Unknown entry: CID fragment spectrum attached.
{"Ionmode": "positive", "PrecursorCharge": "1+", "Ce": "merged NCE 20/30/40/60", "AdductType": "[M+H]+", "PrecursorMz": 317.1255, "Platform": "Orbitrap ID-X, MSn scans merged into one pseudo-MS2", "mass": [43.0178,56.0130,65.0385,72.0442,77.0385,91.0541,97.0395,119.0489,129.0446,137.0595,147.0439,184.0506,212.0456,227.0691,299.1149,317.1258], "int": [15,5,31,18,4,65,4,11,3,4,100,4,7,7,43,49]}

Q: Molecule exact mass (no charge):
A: 316.1172
Q: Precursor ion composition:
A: C15H17N4O4+
Q: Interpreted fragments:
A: 299.1149 C15H15N4O3+, 147.0439 C9H7O2+, 91.0541 C7H7+
Q: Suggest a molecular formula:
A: C15H16N4O4
Q: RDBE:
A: 10
Q: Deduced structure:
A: COc1nc(CNC(=O)c2ccc(C(C)=O)cc2)nc(OC)n1
